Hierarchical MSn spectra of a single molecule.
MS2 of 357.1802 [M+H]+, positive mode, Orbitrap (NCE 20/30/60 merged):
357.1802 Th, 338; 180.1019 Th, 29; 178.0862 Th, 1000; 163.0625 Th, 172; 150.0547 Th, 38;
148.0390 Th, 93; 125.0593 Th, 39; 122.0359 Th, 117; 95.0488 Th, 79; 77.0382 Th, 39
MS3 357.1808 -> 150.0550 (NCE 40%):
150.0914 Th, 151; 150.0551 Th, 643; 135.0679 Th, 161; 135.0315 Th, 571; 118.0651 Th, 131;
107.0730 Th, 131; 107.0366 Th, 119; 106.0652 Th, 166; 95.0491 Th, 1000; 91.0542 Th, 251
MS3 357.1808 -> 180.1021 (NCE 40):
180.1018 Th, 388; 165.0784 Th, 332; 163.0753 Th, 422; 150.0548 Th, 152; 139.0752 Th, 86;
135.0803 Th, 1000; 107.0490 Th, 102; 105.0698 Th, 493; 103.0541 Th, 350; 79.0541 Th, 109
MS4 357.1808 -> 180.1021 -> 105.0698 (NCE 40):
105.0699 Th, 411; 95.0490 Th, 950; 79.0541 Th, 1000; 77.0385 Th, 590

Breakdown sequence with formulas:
C20H25N2O4+ -(C10H11NO2)-> C10H14NO2+
formula: C20H24N2O4
smiles: COc1ccc(C(C)=NN=C(C)c2ccc(OC)cc2OC)c(OC)c1
